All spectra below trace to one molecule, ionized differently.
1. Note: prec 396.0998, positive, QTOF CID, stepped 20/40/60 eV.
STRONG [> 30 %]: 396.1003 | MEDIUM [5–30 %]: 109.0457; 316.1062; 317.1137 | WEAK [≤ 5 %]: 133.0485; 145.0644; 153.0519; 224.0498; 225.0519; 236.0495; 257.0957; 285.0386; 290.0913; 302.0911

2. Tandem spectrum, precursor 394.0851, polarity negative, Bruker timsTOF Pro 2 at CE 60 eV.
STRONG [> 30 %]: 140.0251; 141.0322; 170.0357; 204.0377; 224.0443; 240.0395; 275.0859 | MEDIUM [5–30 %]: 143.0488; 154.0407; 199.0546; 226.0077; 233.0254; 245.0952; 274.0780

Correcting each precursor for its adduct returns 395.0925 from 396.0998 as [M+H]+, 395.0924 from 394.0851 as [M-H]-.
{"formula": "C18H16F3N3O2S", "fragments": "from the [M-H]- precursor, 274.0780 C17H9FN3-, 224.0443 C10H5F3N3-, 204.0377 C10H4F2N3-, 140.0251 C8H2N3-", "smiles": "CS(=O)(=O)c1ccc2ncnc(NC(Cc3ccccc3)C(F)(F)F)c2c1", "name": "6-methanesulfonyl-N-(1,1,1-trifluoro-3-phenylpropan-2-yl)quinazolin-4-amine"}
